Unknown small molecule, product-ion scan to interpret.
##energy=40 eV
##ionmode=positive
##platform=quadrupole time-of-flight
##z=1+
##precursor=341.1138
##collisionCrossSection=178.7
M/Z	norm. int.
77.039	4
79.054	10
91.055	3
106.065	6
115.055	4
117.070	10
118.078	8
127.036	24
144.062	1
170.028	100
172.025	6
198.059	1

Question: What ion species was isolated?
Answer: [M+H]+
Question: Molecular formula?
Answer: C16H18F2N2O2S
Question: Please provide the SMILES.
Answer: CCC(NCc1cc(F)ccc1F)c1cccc(S(N)(=O)=O)c1
Question: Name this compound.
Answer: 3-(1-{[(2,5-difluorophenyl)methyl]amino}propyl)benzene-1-sulfonamide
